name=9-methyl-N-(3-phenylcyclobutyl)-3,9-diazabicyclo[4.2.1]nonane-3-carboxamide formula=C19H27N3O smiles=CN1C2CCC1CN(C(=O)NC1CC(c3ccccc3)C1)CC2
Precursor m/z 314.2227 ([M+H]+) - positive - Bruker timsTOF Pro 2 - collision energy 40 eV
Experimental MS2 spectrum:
167.119 <100%> (C9H15N2O+)
152.095 <6%> (C8H12N2O+)
141.139 <21%> (C8H17N2+)
139.124 <7%> (C8H15N2+)
131.087 <6%> (C10H11+)
125.072 <9%> (C6H9N2O+)
124.113 <2%> (C8H14N+)
113.108 <7%> (C6H13N2+)
113.072 <10%> (C5H9N2O+)
111.056 <17%> (C5H7N2O+)
110.097 <4%> (C7H12N+)
99.056 <9%> (C4H7N2O+)
98.098 <7%> (C6H12N+)
96.082 <4%> (C6H10N+)
91.055 <3%> (C7H7+)
81.071 <5%> (C6H9+)
CCS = 184.6
